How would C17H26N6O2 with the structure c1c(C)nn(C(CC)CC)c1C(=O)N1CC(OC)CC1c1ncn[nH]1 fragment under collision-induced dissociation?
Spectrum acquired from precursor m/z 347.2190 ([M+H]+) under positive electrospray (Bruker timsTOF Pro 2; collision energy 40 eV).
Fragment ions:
  100.076 <9%> C5H10NO+
  109.040 <100%> C5H5N2O+
  120.056 <10%> C6H6N3+
  137.083 <18%> C6H9N4+
  150.067 <14%> C7H8N3O+
  164.083 <5%> C8H10N3O+
  169.109 <24%> C7H13N4O+
  179.118 <2%> C10H15N2O+
  182.093 <7%> C8H12N3O2+
  208.109 <2%> C10H14N3O2+
CCS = 182.8
